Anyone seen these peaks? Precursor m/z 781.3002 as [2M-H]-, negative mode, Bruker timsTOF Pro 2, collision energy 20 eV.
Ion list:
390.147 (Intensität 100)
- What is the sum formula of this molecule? C22H21N3O4
- Major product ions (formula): 390.147 C22H20N3O4-
